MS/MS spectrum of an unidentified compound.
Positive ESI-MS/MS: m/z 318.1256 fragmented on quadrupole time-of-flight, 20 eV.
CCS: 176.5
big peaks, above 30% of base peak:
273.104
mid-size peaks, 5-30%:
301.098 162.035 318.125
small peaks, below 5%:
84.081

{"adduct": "[M+H]+", "neutral_losses": "H3N (ammonia) to 301.098; CH3NO (formamide (or NH3 + CO)) to 273.104", "formula": "C16H16FN3O3", "smiles": "NC(=O)C1CCN(C(=O)c2cc(-c3cccc(F)c3)no2)CC1"}
